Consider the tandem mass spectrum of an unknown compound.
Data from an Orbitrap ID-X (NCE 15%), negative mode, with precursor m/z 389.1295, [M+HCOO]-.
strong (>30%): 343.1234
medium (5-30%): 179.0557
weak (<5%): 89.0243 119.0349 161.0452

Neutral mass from [M+HCOO]-: 389.1295 - 44.9982 = 344.1313 Da.
32 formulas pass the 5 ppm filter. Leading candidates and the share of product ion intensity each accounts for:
C11H19F3N4O5 +1.6 ppm, 100%
C12H24O11 -1.6 ppm, 100%
C13H25FO7S +2.3 ppm, 100%
C9H24N6O4S2 +3.6 ppm, 100%
Candidate C12H24O11 preferred (-1.6 ppm, RDBE 1); candidates such as C11H19F3N4O5 achieve the same coverage only with more heteroatom kinds.
Sub-formulas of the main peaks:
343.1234 C12H23O11-, loss of formic acid from the adduct (CH2O2)
179.0557 C6H11O6-, loss of C7H14O7
Putative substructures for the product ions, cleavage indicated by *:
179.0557 *OC1OC(CO)C(O)C(O)C1O
Biosynthetic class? Carbohydrates / Saccharides / Disaccharides
So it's OCC(O)C(O)C(OC1OC(CO)C(O)C(O)C1O)C(O)CO, which fits C12H24O11.
Mirror-image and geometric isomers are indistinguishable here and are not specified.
